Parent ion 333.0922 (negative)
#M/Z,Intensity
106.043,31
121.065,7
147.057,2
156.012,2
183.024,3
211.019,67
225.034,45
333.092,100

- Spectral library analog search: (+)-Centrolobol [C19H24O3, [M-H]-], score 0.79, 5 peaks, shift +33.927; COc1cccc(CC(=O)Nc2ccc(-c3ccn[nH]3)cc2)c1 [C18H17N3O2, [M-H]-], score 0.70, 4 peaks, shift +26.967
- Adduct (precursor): [M-H]-
- Possible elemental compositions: C16H18N2O4S (+2.2 ppm), C14H20FO6P (+4.0 ppm), C12H22F3O3PS (+4.6 ppm), C14H17F3N2O2S (+9.6 ppm); 89 CHNOPSFCl formulas within 10 ppm
- Which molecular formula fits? C16H18N2O4S
- Top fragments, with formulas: 225.034 C9H9N2O3S-, 211.019 C8H7N2O3S-, 121.065 C8H9O-, 106.043 C7H6O-
- What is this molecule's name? 2-(3-methoxyphenyl)-N-[(3-sulfamoylphenyl)methyl]acetamide
- Structure, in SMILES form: COc1cccc(CC(=O)NCc2cccc(S(N)(=O)=O)c2)c1
- Instrument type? Bruker timsTOF Pro 2
- Energy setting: 20/40/60 eV combined
- CCS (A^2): 176.1
